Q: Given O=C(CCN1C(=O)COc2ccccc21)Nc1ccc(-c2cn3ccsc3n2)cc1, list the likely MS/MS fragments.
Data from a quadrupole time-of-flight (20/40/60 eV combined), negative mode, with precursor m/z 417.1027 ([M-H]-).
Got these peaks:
strong (>30%): 120.0459 [C7H6NO-] 148.0408 [C8H6NO2-] 417.1037 [C22H17N4O3S-]
medium (5-30%): 118.0301 [C7H4NO-]
weak (<5%): 93.0347 [C6H5O-]
